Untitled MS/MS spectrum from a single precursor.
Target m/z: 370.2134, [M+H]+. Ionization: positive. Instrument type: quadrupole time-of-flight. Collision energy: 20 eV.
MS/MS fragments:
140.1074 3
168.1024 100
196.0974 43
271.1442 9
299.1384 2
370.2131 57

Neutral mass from [M+H]+: 370.2134 - 1.0073 = 369.2061 Da.
44 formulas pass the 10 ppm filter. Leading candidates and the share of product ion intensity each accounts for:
C19H32NO4P -2.1 ppm, 100%
C21H27N3O3 +2.4 ppm, 100%
C20H32ClNO3 -2.6 ppm, 100%
C16H28ClN7O +4.7 ppm, 100%
C15H28N7O2P +5.2 ppm, 100%
Coverage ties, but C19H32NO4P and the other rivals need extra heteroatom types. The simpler C21H27N3O3 is right (+2.4 ppm; RDBE 10).
With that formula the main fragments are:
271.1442 C16H19N2O2+, loss of C5H9NO
196.0974 C10H14NO3+, loss of C11H14N2
168.1024 C9H14NO2+, loss of C12H14N2O
140.1074 C8H14NO+, loss of C13H14N2O2
Pieces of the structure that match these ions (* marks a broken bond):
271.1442 *C1CCC(C(=O)N2CCN(C3CC3)c3ccccc32)O1
196.0974 *C(=O)C1CCC(C(=O)N2CCCC2)O1
168.1024 *C1CCC(C(=O)N2CCCC2)O1
140.1074 *CCC(*)C(=O)N1CCCC1
Taken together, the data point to O=C(C1CCC(C(=O)N2CCN(C3CC3)c3ccccc32)O1)N1CCCC1 (C21H27N3O3).
WARNING: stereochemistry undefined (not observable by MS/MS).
